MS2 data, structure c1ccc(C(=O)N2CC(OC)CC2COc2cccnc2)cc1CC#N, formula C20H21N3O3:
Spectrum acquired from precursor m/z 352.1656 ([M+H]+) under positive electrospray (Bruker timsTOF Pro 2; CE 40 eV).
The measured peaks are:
116.0500 8 C8H6N+
130.0663 4 C9H8N+
144.0453 76 C9H6NO+
157.0768 7 C10H9N2+
185.0710 5 C11H9N2O+
225.1035 3 C14H13N2O+
257.1288 100 C15H17N2O2+
